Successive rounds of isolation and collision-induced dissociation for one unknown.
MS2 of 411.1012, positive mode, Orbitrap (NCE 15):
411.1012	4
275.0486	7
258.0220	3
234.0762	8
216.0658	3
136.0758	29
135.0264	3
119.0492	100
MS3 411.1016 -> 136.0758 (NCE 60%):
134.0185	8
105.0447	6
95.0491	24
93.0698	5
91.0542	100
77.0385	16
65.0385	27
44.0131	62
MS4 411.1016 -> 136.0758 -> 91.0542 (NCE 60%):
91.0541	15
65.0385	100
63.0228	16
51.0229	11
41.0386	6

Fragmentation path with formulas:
C21H19N2O5S+ -(C13H9NO4S)-> C8H10NO+ -(CH3NO)-> C7H7+
What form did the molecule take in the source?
[M+H]+
Proposed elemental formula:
C21H18N2O5S
Structure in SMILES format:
COc1ccc(-c2ccc(C(=O)O)o2)c(NC(=S)NC(=O)c2ccccc2C)c1
